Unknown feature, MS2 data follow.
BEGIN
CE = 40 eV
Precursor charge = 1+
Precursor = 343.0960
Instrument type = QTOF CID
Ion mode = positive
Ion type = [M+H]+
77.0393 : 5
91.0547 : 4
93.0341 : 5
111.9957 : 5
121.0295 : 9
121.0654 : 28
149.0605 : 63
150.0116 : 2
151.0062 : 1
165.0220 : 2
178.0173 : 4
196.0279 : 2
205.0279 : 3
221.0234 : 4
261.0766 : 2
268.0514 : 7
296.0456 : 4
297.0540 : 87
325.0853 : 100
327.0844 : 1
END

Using [M+H]+, the arithmetic 343.0960 - 1.0073 gives 342.0887 Da for M.
Tolerance 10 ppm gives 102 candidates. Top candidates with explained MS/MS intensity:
C12H12F2N6O4 -0.3 ppm, 100%
C17H15ClN4O2 +1.1 ppm, 97%
C16H15N4O3P +1.6 ppm, 100%
C15H11FN6O3 +3.1 ppm, 100%
Coverage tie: C17H15ClN4O2 and C12H12F2N6O4. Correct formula C17H15ClN4O2, mass error +1.1 ppm, RDBE 12.
Here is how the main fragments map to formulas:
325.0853 C17H14ClN4O+, loss of water (H2O)
297.0540 C15H10ClN4O+, loss of ethanol (C2H6O)
178.0173 C8H5ClN3+, loss of C9H11NO2
149.0605 C9H9O2+, loss of C8H7ClN4
121.0654 C8H9O+, loss of C9H7ClN4O
121.0295 C7H5O2+, loss of C10H11ClN4
111.9957 C5H3ClN+, loss of C12H13N3O2
93.0341 C6H5O+, loss of C11H11ClN4O
77.0393 C6H5+, loss of C11H11ClN4O2; phenyl
Fragmentation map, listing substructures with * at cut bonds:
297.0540 *c1cccc(C(=O)Nc2ccn(-c3ncccc3Cl)n2)c1
178.0173 *c1ccn(-c2ncccc2Cl)n1
149.0605 *C(=O)c1cccc(OCC)c1
121.0654 *c1cccc(OCC)c1
The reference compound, c1c(OCC)cccc1C(=O)Nc1ccn(-c2ncccc2Cl)n1, has the formula C17H15ClN4O2.
